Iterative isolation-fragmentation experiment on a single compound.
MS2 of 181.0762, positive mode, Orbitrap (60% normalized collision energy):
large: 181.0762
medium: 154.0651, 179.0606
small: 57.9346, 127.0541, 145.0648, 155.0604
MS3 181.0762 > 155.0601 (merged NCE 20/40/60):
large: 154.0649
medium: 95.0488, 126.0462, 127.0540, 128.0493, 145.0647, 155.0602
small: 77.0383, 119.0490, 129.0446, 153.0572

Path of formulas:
C12H9N2+ -(C2H2)-> C10H7N2+
adduct: [M+H]+
formula: C12H8N2
class: Organoheterocyclic compounds / Phenanthrolines
smiles: c1cnc2c(c1)ccc1cccnc12
name: 1,10-phenanthroline
